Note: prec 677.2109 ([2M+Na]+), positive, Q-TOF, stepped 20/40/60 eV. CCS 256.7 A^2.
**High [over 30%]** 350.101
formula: C18H17NO5
